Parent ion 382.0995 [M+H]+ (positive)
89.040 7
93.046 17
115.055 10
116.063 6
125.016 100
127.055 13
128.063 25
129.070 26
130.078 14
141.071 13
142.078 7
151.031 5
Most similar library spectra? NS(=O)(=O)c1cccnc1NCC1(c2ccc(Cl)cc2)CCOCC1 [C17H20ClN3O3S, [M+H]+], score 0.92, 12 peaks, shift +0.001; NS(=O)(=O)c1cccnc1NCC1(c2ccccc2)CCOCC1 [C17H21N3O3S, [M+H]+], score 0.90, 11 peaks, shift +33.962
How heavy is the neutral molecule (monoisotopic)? 381.0914
Formula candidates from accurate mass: C13H21FN3O5PS (-0.3 ppm), C17H20ClN3O3S (+2.2 ppm), C14H24Cl2F3NOS (+3.8 ppm), C20H16ClF4N (+3.9 ppm), C15H19F4N3S2 (-9.0 ppm); 152 CHNOPSFCl formulas within 10 ppm
Molecular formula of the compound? C17H20ClN3O3S
Annotated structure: NS(=O)(=O)c1cccnc1NCC1(c2cccc(Cl)c2)CCOCC1
MS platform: Bruker timsTOF Pro 2
Collision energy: 60 eV
CCS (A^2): 181.6
